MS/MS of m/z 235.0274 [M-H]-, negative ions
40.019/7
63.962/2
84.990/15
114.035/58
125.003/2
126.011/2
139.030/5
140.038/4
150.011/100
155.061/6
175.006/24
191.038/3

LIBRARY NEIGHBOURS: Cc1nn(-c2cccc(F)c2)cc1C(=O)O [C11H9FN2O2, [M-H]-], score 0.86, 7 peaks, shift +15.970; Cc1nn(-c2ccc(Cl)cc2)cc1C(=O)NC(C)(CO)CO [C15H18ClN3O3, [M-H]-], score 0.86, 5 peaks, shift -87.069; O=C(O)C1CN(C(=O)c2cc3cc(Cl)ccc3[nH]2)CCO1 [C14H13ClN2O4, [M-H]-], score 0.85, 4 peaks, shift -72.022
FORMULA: C11H9ClN2O2
PRECURSOR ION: C11H8ClN2O2-
SMILES: Cc1nn(-c2ccc(Cl)cc2)cc1C(=O)O
INSTRUMENT: Orbitrap ID-X
COLLISION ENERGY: NCE 60%
